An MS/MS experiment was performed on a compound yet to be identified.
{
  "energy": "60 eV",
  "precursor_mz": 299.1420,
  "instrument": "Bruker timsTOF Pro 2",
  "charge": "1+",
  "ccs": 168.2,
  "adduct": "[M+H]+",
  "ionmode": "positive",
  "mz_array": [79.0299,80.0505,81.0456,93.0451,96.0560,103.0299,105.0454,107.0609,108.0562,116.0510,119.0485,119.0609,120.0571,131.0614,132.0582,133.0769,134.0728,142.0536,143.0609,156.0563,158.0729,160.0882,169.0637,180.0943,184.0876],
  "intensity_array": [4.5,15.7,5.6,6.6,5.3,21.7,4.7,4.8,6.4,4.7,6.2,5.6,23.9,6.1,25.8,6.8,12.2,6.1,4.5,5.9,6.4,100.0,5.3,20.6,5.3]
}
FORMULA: C15H15FN6
NAME: 6-({[(2S,4S)-4-fluoro-1-(pyridazin-3-yl)pyrrolidin-2-yl]methyl}amino)pyridine-3-carbonitrile
SMILES: N#Cc1ccc(NCC2CC(F)CN2c2cccnn2)nc1
